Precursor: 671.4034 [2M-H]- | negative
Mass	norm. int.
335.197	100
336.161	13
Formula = C18H28N2O4
Fragments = 335.197 C18H27N2O4-
Instrument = Bruker timsTOF Pro 2
Collision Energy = 20 eV
Ccs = 257.4
